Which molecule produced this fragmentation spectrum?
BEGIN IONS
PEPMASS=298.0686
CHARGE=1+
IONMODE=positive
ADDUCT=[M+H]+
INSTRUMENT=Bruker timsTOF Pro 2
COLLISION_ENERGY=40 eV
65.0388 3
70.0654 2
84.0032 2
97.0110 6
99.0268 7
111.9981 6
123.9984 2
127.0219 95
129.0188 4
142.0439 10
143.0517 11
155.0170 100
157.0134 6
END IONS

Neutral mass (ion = [M+H]+): 298.0686 - 1.0073 = 297.0613 Da.
Taking C12H15N3O2S2 from the 51 candidates at 10 ppm (+2.5 ppm error, RDBE 7).
Interpretation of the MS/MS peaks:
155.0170 C7H7O2S+, loss of C5H9N3S
142.0439 C5H8N3S+, loss of C7H8O2S
127.0219 C6H7OS+, loss of C6H9N3OS
111.9981 C3H2N3S+, loss of C9H14O2S
99.0268 C5H7S+, loss of C7H9N3O2S
97.0110 C5H5S+, loss of C7H11N3O2S
The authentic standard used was methyl 5-{[(5-ethyl-4-methyl-4H-1,2,4-triazol-3-yl)sulfanyl]methyl}thiophene-2-carboxylate, C12H15N3O2S2, SMILES CCc1nnc(SCc2ccc(C(=O)OC)s2)n1C.
